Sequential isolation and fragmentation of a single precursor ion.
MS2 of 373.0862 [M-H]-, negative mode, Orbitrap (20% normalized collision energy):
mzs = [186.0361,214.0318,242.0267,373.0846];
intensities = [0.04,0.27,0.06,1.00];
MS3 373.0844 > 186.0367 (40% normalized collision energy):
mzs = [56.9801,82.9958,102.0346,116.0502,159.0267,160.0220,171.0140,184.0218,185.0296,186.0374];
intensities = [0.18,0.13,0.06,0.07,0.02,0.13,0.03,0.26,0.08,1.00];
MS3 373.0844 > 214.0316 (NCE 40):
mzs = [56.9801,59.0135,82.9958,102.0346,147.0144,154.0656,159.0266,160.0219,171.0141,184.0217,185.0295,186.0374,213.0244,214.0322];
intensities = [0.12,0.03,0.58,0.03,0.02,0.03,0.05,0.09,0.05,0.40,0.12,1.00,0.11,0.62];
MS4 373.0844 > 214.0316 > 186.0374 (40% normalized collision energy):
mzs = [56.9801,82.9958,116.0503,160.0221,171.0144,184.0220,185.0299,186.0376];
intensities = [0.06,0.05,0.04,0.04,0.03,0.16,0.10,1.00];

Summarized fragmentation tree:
C18H17N2O5S- -(C6H9NO4)-> C12H8NOS- -(CO)-> C11H8NS-
Q: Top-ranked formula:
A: C18H18N2O5S
Q: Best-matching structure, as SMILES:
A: OC1=C(C(=O)c2cccs2)C(c2ccccn2)N(CCOCCO)C1=O
Q: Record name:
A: 4-hydroxy-1-[2-(2-hydroxyethoxy)ethyl]-2-pyridin-2-yl-3-(thiophene-2-carbonyl)-2H-pyrrol-5-one
